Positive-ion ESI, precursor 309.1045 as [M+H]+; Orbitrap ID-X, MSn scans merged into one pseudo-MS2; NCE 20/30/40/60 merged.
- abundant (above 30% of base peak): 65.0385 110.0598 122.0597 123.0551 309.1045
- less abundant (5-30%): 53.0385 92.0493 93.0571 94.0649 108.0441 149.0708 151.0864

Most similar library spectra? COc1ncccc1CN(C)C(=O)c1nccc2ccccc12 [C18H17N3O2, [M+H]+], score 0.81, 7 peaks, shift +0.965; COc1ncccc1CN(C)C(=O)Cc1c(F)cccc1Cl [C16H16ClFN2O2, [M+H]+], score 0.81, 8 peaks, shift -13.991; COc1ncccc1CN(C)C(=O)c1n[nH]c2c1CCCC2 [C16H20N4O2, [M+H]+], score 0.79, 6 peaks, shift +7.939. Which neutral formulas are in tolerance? C15H14F2N2O3 (-0.1 ppm), C20H17ClO (+1.4 ppm), C12H15F3N2O4 (-3.8 ppm); 29 CHNOPSFCl formulas within 5 ppm. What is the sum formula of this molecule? C15H14F2N2O3. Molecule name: 2-(3,4-DIFLUOROPHENOXY)-N-[(2-METHOXYPYRIDIN-3-YL)METHYL]ACETAMIDE. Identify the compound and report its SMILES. COc1ncccc1CNC(=O)COc1ccc(F)c(F)c1.
